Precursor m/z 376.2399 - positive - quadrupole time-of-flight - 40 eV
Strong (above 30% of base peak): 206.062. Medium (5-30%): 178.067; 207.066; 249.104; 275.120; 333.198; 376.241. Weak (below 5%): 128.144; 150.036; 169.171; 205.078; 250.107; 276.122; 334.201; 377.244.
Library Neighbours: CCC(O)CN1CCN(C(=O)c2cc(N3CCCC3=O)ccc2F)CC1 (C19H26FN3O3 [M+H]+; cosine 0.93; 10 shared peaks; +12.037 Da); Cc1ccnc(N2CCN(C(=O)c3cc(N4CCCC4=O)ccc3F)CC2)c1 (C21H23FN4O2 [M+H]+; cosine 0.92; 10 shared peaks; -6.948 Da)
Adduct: [M+H]+
Formula: C21H30FN3O2
Groups: amide, lactam, tertiary amine, benzene ring, piperazine, aryl fluoride
Smiles: C1(=O)CCCN1c1ccc(F)c(C(=O)N2CCN(CCC(C)(C)C)CC2)c1
Name: 1-{3-[4-(3,3-dimethylbutyl)piperazine-1-carbonyl]-4-fluorophenyl}pyrrolidin-2-one
